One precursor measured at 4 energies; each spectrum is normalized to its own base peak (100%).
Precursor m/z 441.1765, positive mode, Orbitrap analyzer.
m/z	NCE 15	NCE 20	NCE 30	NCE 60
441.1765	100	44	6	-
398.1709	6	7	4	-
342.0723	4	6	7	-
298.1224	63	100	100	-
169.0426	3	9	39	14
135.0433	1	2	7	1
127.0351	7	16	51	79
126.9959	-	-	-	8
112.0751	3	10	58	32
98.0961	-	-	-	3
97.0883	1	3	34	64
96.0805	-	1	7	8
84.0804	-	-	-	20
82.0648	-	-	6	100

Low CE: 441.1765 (C20H27F2N4O3S+) most intense. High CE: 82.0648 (C5H8N+) most intense.
Adduct: [M+H]+
Fragment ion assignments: 298.1224 C13H20N3O3S+, 127.0351 C7H5F2+, 97.0883 C6H11N+, 84.0804 C5H10N+, 82.0648 C5H8N+
Which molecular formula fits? C20H26F2N4O3S
Which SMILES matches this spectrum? CCCn1cc(C(=O)NCc2ccc(F)cc2F)c(S(=O)(=O)N2CCC(C)CC2)n1
Give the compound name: N-[(2,4-DIFLUOROPHENYL)METHYL]-3-[(4-METHYLPIPERIDIN-1-YL)SULFONYL]-1-PROPYL-1H-PYRAZOLE-4-CARBOXAMIDE
